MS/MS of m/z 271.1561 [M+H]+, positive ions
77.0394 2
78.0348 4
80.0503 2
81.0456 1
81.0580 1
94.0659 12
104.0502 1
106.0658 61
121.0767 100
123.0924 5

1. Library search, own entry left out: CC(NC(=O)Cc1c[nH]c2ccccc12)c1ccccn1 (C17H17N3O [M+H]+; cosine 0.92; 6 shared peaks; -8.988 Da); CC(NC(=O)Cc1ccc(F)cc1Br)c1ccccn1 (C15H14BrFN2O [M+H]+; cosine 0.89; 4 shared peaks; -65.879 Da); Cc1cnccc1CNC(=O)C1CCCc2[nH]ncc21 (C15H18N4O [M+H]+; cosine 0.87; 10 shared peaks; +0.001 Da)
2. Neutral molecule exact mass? 270.1481
3. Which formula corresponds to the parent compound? C15H18N4O
4. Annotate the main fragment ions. 123.0924 C7H11N2+, 121.0767 C7H9N2+, 106.0658 C7H8N+, 94.0659 C6H8N+, 78.0348 C5H4N+
5. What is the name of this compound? N-[2-(pyridin-2-yl)ethyl]-4,5,6,7-tetrahydro-1H-indazole-4-carboxamide
6. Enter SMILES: O=C(NCCc1ccccn1)C1CCCc2[nH]ncc21
7. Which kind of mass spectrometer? Bruker timsTOF Pro 2
8. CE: 40 eV
9. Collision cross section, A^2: 166.8
